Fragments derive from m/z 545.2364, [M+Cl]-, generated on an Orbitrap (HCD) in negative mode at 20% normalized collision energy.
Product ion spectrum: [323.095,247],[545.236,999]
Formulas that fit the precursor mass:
C19H40FN8O3PS (+0.8 ppm), C23H42O12 (-1.2 ppm), C20H42N6O5S2 (+2.3 ppm), C29H31FN8 (+2.8 ppm), C21H35FN10O2S (+4.1 ppm); 108 CHNOPSFCl formulas within 5 ppm
What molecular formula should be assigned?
C23H42O12
Rings/DBs:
3
What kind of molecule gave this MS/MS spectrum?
Saccharolipids
Functional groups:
ester; alcohol; glycoside; long alkyl chain
Give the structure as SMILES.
CC(C)CCCCCCCC(=O)OCC1OC(OC2OC(CO)C(O)C(O)C2O)C(O)C(O)C1O
